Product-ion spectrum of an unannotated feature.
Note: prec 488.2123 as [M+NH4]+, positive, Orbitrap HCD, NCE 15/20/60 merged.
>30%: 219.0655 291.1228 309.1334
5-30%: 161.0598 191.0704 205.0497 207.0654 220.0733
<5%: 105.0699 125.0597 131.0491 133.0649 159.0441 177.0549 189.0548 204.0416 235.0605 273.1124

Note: [M+NH4]+ assumed; M = 488.2123 - 18.0338 = 470.1785 Da.
Exam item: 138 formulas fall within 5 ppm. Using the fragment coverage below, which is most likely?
C16H23FN10O6 -0.3 ppm, 100%
C22H29F2N2O5P +0.6 ppm, 100%
C22H30O11 -0.7 ppm, 99%
C17H27N8O6P -1.4 ppm, 100%
Tied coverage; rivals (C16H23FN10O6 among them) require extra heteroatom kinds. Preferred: C22H30O11, -0.7 ppm, RDBE 8.
Can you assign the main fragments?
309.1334 C16H21O6+, loss of C6H13NO5
291.1228 C16H19O5+, loss of C6H15NO6
235.0605 C12H11O5+, loss of C10H23NO6
220.0733 C12H12O4+, loss of C10H22NO7
219.0655 C12H11O4+, loss of C10H23NO7
207.0654 C11H11O4+, loss of C11H23NO7
205.0497 C11H9O4+, loss of C11H25NO7
191.0704 C11H11O3+, loss of C11H23NO8
161.0598 C10H9O2+, loss of C12H25NO9
Here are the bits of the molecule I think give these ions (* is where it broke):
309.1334 *OC(C)(C)C(O)Cc1c(OC)cc2oc(=O)ccc2c1OC
291.1228 *C(C)(C)C(O)Cc1c(OC)cc2oc(=O)ccc2c1OC
220.0733 *Cc1c(OC)cc2oc(=O)ccc2c1OC
219.0655 *Cc1c(OC)cc2oc(=O)ccc2c1OC
NP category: Shikimates and Phenylpropanoids > Coumarins > Simple coumarins
Which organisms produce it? Toddalia asiatica
Verdict: COc1cc2oc(=O)ccc2c(OC)c1CC(O)C(C)(C)OC1OC(CO)C(O)C(O)C1O (formula C22H30O11).
